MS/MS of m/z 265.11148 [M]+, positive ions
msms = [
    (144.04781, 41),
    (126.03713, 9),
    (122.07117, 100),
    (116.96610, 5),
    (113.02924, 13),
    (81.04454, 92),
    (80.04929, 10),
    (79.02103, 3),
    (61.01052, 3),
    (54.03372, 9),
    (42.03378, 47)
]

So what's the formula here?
C12H17N4OS+
Best-matching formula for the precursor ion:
C12H17N4OS+
Annotate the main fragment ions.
144.04781 C6H10NOS+, 122.07117 C6H8N3+, 113.02924 C5H7NS+
What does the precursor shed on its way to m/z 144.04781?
C6H7N3
Class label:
Organoheterocyclic compounds > Diazines > Pyrimidines and pyrimidine derivatives
Origin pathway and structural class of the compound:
Alkaloids > Nicotinic acid alkaloids
Name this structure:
thiamine
Candidate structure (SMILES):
Cc1ncc(C[n+]2csc(CCO)c2C)c(N)n1
Instrument:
Orbitrap ID-X
Which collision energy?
NCE 60%
